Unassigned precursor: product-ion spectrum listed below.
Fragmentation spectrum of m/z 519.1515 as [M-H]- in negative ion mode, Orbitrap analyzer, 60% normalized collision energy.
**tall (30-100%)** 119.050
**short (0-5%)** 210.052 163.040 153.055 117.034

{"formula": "C25H28O12", "smiles": "OC1C(Oc2ccccc2C=CC(=O)O)OC(COC(=O)c2cc(OC)c(OC)c(OC)c2)C(O)C1O"}
